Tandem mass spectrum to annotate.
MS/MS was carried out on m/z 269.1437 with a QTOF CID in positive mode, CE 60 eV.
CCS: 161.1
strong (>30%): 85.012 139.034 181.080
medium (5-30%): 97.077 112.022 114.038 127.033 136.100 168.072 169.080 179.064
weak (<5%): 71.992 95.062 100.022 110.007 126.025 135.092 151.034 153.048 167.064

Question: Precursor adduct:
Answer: [M+H]+
Question: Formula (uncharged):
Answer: C12H20N4OS
Question: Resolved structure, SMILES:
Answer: N1(c2nc(CCNC(=O)NCC)cs2)CCCC1
